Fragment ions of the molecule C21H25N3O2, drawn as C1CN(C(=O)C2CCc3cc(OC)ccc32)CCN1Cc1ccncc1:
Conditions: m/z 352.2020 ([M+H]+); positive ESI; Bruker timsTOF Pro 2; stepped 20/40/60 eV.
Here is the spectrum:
[80.0505 (11%) 91.0549 (14%) 107.0498 (3%) 115.0548 (4%) 117.0705 (4%) 119.0864 (2%) 132.0579 (4%) 147.0814 (100%) 178.1346 (34%) 352.2029 (43%)]
Ion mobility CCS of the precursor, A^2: 178.1
